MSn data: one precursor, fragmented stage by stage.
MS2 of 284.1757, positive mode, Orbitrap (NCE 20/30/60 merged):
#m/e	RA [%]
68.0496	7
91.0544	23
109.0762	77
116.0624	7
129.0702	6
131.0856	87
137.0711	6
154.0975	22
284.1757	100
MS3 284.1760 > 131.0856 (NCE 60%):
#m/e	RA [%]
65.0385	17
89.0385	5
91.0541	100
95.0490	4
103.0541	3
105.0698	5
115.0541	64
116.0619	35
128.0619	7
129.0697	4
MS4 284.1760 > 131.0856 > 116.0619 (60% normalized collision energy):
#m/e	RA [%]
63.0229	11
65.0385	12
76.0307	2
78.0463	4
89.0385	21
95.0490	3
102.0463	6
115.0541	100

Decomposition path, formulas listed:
C17H22N3O+ -(C7H11N3O)-> C10H11+ -(CH3)-> C9H8+
Q: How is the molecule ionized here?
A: [M+H]+
Q: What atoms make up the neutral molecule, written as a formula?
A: C17H21N3O
Q: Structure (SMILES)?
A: Cc1ccc2c(c1)CCC2NC(=O)Cc1c(C)n[nH]c1C
